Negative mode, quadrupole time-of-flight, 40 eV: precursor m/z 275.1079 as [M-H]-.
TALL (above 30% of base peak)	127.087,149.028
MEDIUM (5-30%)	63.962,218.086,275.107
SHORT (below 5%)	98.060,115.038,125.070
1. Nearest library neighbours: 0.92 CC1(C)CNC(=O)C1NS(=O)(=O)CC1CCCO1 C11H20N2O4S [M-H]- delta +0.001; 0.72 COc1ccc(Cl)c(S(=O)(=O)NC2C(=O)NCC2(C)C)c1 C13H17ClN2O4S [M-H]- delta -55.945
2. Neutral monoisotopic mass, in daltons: 276.1144
3. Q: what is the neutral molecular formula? C11H20N2O4S
4. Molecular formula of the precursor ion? C11H19N2O4S-
5. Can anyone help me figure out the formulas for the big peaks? 218.086 C9H16NO3S-; 149.028 C5H9O3S-; 127.087 C6H11N2O-; 63.962 O2S-
6. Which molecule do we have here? N-(4,4-dimethyl-2-oxopyrrolidin-3-yl)-1-(oxolan-3-yl)methanesulfonamide
7. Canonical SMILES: CC1(C)CNC(=O)C1NS(=O)(=O)CC1CCOC1
